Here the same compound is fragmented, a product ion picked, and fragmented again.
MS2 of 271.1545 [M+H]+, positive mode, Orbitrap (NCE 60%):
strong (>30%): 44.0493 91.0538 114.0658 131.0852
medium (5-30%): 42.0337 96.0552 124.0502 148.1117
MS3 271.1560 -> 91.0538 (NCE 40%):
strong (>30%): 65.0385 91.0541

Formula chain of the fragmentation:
C15H19N4O+ -(C8H12N4O)-> C7H7+
Formula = C15H18N4O
Smiles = Cc1nc(CC(=O)N2Cc3ccccc3CC2C)n[nH]1
